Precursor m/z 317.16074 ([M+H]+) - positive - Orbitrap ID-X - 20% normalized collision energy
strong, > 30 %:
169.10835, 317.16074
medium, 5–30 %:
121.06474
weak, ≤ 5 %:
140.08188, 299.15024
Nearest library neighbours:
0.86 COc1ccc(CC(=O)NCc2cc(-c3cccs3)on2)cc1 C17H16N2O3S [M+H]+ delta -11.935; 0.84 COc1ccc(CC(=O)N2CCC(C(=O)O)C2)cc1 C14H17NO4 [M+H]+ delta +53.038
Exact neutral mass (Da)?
316.1535
Possible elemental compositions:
C16H20N4O3 (-0.2 ppm), C12H25FO8 (+0.4 ppm), C10H21N8O2P (+3.0 ppm), C13H21FN4O4 (-3.9 ppm), C15H24O7 (+4.0 ppm); 19 CHNOPSFCl formulas within 5 ppm
Which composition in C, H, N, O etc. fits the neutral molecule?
C16H20N4O3
Elemental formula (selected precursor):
C16H21N4O3+
Peak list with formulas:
169.10835 C7H13N4O+; 121.06474 C8H9O+
What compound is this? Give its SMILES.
Cc1ccc(CC(=O)N2CCCC(c3n[nH]c(=O)[nH]3)C2)cc1O
